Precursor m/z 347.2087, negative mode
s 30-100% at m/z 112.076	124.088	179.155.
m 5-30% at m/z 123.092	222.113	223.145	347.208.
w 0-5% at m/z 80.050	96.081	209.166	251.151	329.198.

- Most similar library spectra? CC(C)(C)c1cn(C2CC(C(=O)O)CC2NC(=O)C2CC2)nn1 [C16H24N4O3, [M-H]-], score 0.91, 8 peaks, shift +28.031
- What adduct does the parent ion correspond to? [M-H]-
- Which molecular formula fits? C18H28N4O3
- Detected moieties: carboxylic acid, amide
- Structure, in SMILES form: CC(C)(C)c1cn(C2CC(C(=O)O)CC2NC(=O)C2CCCC2)nn1
- MS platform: Bruker timsTOF Pro 2
- Which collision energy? 40 eV
- CCS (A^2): 189.2
